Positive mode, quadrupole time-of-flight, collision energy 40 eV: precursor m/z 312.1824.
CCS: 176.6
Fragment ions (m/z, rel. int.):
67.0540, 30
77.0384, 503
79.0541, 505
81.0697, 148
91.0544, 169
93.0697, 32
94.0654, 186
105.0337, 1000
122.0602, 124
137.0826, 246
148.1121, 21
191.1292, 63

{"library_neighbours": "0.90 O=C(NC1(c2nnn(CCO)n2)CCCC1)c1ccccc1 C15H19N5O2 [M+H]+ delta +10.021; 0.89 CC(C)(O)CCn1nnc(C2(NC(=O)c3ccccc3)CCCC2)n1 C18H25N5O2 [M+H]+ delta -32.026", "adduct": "[M+H]+", "formula": "C17H21N5O", "smiles": "O=C(NC1(c2nnn(CC3CC3)n2)CCCC1)c1ccccc1"}
